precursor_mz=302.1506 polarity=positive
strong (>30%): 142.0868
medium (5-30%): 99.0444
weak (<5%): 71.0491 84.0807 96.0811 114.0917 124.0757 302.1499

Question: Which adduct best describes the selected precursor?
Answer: [M+H]+
Question: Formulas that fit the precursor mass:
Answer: C16H19N3O3 (+2.3 ppm), C11H20ClN7O (+5.1 ppm), C11H25F2N3S2 (-8.2 ppm); 30 CHNOPSFCl formulas within 10 ppm
Question: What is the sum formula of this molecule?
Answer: C16H19N3O3
Question: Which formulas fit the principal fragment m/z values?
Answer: 142.0868 C7H12NO2+; 99.0444 C5H7O2+
Question: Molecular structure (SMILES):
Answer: Cc1ccc(-c2noc(CN3CCCC(C(=O)O)C3)n2)cc1
Question: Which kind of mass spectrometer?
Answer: Bruker timsTOF Pro 2
Question: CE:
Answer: stepped 20/40/60 eV
Question: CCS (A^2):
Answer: 176.4
